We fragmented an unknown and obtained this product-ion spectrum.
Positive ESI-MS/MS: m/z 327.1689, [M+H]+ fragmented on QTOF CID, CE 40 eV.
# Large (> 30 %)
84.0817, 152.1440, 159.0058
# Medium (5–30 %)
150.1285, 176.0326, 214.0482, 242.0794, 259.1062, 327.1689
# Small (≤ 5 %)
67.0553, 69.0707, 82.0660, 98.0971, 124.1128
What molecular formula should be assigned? C17H21F3N2O. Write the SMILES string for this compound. O=C(NC1CCN(C2CCCC2)CC1)c1ccc(F)c(F)c1F.
